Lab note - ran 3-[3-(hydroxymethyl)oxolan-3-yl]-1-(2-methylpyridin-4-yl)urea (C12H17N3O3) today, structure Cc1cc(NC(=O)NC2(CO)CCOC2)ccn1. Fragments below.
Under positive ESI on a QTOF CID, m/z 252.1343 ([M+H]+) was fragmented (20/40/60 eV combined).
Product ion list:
strong	109.076 [C6H9N2+] 135.056 [C7H7N2O+]
medium	92.050 [C6H6N+] 108.069 [C6H8N2+] 252.135 [C12H18N3O3+]
weak	93.045 [C5H5N2+]
Collision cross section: 157.4
